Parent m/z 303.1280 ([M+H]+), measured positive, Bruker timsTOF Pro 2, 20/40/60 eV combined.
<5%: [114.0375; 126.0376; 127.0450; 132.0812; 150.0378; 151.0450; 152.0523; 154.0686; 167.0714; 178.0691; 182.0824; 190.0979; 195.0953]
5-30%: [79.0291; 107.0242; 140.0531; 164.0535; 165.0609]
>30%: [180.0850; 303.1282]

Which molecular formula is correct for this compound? C15H18N4OS. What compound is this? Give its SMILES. O=C(c1cncnc1)N1CCCC(c2nc(CC)cs2)C1. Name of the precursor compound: 5-[3-(4-ethyl-1,3-thiazol-2-yl)piperidine-1-carbonyl]pyrimidine.
